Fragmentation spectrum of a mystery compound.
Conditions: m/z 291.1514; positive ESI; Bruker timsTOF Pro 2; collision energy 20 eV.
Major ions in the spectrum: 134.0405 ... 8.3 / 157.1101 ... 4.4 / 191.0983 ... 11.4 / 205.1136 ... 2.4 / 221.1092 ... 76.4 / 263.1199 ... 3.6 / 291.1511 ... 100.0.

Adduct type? [M+H]+. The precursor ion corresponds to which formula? C16H20FN2O2+. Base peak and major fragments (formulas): 263.1199 C14H16FN2O2+, 221.1092 C12H14FN2O+, 191.0983 C11H12FN2+, 157.1101 C8H15NO2+, 134.0405 C8H5FN+. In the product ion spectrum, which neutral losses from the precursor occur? C2H4 (ethylene) to 263.1199. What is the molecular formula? C16H19FN2O2. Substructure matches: tertiary amine; nitrile; benzene ring; morpholine; aryl fluoride. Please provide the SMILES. CC1CN(Cc2ccc(C#N)cc2F)CC2(CCOC2)O1.
